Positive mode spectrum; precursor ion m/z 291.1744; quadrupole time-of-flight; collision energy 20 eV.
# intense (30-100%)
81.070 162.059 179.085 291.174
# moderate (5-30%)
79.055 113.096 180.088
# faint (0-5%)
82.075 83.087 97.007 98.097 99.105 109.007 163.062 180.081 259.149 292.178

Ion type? [M+H]+. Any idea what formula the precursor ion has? C13H27N2O3S+. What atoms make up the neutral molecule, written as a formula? C13H26N2O3S. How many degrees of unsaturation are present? 2. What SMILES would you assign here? COC1CCC(NS(=O)(=O)N2CCCCCC2)CC1. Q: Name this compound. N-(4-methoxycyclohexyl)azepane-1-sulfonamide.
